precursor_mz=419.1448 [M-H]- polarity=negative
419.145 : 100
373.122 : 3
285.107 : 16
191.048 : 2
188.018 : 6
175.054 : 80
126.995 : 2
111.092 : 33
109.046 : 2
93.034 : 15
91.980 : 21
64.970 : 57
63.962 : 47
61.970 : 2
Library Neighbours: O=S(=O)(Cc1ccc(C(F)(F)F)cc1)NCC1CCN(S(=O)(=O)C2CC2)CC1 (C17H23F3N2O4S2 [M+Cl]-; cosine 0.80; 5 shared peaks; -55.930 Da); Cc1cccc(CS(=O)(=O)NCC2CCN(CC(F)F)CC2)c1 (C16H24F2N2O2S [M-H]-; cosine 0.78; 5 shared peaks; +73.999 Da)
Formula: C21H25FN2O4S
Fragments: 175.054 C6H11N2O2S-, 111.092 C6H11N2-, 93.034 C6H5O-, 91.980 CH2NO2S-, 64.970 HO2S-, 63.962 O2S-
Smiles: O=C(COc1ccccc1)N1CCC(CNS(=O)(=O)Cc2cccc(F)c2)CC1
Instrument: Orbitrap ID-X
Collision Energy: merged NCE 20/45/60
